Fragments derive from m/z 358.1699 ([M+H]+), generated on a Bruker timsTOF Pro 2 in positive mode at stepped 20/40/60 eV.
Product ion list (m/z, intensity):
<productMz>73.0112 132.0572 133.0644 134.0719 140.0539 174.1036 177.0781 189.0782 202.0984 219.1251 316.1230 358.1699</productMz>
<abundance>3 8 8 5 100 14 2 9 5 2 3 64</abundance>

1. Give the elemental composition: C18H23N5OS
2. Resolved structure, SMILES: c12cnn(C(C)C)c1nc(C)cc2C(=O)NCC(C)c1ncc(C)s1
